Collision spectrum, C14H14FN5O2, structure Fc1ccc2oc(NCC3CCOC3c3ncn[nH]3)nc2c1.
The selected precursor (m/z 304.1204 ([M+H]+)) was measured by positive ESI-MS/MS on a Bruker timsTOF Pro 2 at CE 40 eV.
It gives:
165.047:100[C8H6FN2O+] 152.083:87 122.072:64 134.072:18 153.047:17[C7H6FN2O+] 83.050:15[C5H7O+] 124.088:12 98.036:9 140.082:7 95.061:6 82.041:5[C3H4N3+] 111.025:5
